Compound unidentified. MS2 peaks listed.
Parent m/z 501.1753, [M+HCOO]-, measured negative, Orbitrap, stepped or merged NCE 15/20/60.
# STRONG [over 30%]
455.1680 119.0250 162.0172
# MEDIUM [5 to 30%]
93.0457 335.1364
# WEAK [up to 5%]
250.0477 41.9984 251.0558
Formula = C24H23F3N4O2
Smiles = O=C(Nc1cccnc1)N1CCC(Cc2cccc(Oc3ccc(C(F)(F)F)cn3)c2)CC1
